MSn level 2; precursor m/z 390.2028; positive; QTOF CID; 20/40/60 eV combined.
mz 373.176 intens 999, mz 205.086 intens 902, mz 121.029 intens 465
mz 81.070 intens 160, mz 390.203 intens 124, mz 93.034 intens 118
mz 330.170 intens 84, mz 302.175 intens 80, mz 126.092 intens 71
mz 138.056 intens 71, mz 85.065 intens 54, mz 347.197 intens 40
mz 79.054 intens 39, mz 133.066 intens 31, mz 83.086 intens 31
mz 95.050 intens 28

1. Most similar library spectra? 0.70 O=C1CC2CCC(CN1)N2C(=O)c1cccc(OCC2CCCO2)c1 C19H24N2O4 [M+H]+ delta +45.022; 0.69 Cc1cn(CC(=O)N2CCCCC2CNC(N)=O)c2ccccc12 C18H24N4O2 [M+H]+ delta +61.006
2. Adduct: [M+H]+
3. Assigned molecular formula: C20H27N3O5
4. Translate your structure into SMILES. NC(=O)NC(=O)C1CCC(NC(=O)c2cccc(OCC3CCCO3)c2)CC1
5. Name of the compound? N-{4-[(carbamoylamino)carbonyl]cyclohexyl}-3-[(oxolan-2-yl)methoxy]benzamide
